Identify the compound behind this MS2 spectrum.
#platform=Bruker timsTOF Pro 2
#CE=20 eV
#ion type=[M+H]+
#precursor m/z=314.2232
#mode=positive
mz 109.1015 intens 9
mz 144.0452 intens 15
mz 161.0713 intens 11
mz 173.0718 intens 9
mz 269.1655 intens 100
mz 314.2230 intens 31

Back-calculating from [M+H]+, 314.2232 - 1.0073 yields a neutral mass of 313.2159 Da.
Within 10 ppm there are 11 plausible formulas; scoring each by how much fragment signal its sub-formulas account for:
C11H29ClFN7 +0.7 ppm, 86%
C19H27N3O +1.6 ppm, 100%
C16H28FN3O2 -2.0 ppm, 76%
C14H27F4N3 +5.8 ppm, 77%
C12H24FN9 +6.6 ppm, 76%
Fragment-based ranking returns C19H27N3O; error = +1.6 ppm, RDBE = 8.
Can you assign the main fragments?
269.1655 C17H21N2O+, loss of dimethylamine or ethylamine (C2H7N)
173.0718 C10H9N2O+, loss of C9H19N
161.0713 C9H9N2O+, loss of C10H19N
144.0452 C9H6NO+, loss of C10H22N2
109.1015 C8H13+, loss of C11H15N3O
Pieces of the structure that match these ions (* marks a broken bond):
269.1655 *C1(CNC(=O)c2cccc(CC#N)c2)CCCCCC1
173.0718 *CNC(=O)c1cccc(CC#N)c1
161.0713 *NC(=O)c1cccc(CC#N)c1
144.0452 *C(=O)c1cccc(CC#N)c1
Structure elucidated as CN(C)C1(CNC(=O)c2cccc(CC#N)c2)CCCCCC1; its formula is C19H27N3O.
